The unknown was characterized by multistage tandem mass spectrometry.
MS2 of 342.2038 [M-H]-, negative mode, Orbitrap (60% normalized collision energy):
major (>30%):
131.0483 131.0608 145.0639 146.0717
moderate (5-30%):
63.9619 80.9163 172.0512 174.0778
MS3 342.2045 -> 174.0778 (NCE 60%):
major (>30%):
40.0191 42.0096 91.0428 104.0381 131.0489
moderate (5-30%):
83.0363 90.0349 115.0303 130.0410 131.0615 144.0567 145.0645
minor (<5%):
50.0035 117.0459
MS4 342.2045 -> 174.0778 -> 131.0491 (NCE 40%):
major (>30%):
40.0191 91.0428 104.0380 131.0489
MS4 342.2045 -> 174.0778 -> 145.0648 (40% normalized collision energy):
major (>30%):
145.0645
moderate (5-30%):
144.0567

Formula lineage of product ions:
C17H24N7O- -(C9H16N2O)-> C8H8N5- -(CH3N2)-> C7H5N3-
C17H24N7O- -(C9H16N2O)-> C8H8N5- -(HN2)-> C8H7N3-
Formula: C17H25N7O
Smiles: Cc1nnnn1-c1cccc(NC(=O)NCCN2CCC(C)CC2)c1
